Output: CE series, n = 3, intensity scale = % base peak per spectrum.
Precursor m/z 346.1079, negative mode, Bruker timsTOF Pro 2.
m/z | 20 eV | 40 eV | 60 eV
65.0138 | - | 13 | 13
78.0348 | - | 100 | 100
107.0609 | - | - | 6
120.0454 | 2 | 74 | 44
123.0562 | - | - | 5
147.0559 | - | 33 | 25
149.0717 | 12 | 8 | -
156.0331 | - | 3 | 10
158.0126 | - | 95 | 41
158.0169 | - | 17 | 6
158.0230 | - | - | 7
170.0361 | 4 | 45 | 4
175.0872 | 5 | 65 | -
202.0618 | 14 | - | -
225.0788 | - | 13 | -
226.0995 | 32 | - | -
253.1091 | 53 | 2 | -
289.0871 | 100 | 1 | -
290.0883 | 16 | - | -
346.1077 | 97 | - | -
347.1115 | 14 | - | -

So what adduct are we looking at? [M-H]-. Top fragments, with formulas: 175.0872 C10H11N2O-; 158.0126 C5H5ClN3O-; 149.0717 C8H9N2O-; 147.0559 C8H7N2O-; 120.0454 C7H6NO-; 78.0348 C5H4N-. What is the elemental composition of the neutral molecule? C16H18ClN5O2. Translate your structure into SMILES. Cn1ncc(N2CCC(NC(=O)c3cccnc3)CC2)c(Cl)c1=O.
